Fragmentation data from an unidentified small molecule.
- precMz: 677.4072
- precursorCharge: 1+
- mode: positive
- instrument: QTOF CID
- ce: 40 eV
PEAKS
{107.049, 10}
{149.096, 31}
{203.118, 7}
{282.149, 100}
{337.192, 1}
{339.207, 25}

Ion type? [2M+H]+. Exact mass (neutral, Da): 338.1994. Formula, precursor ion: C42H53N4O4+. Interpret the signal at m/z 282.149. C18H20NO2+. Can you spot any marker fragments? 107.049 = hydroxybenzyl. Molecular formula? C21H26N2O2. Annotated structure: CCCOc1ccc(CNc2cc(C(=O)NC3CC3)ccc2C)cc1.
